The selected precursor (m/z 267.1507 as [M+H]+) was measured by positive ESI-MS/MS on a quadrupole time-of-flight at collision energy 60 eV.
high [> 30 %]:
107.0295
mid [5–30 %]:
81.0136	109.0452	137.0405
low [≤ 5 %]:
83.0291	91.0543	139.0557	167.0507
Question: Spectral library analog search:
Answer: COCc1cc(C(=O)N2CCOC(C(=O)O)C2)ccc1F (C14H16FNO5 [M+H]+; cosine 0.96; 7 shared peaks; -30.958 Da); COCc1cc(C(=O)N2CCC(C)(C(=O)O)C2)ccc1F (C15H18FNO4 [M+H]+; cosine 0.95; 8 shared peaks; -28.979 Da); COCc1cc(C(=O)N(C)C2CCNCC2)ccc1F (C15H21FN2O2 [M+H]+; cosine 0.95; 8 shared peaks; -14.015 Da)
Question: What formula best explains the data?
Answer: C14H19FN2O2
Question: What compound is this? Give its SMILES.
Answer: C1CNCC1N(C)C(=O)c1ccc(F)c(COC)c1
